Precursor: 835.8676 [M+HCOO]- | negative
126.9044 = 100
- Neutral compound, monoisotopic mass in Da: 790.8698
- Which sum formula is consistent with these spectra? C18H24I3N3O8
- Assign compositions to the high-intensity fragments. 126.9044 I-
- Functional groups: amide, alcohol, methoxy, benzene ring
- Structure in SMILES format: COCC(=O)Nc1c(I)c(C(=O)NCC(O)CO)c(I)c(C(=O)N(C)CC(O)CO)c1I
- Proposed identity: iopromide
- Instrument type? Orbitrap ID-X
- Which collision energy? 20% (normalized)
